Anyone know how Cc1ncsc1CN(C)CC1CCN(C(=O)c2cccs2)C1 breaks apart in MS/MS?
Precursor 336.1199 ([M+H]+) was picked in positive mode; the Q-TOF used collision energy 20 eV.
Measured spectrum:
336.1198 / 43; 227.1026 / 7; 225.1060 / 100; 223.0899 / 2; 180.0479 / 4; 141.1023 / 3; 114.0176 / 3; 112.0219 / 71
CCS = 172.9
